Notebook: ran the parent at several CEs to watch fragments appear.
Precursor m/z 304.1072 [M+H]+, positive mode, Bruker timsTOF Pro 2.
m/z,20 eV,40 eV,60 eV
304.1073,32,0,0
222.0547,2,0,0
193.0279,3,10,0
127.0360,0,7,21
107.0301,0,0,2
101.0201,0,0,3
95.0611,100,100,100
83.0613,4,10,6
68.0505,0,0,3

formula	C13H13F4N3O
smiles	Cn1nccc1CNCc1c(F)cccc1OC(F)(F)F
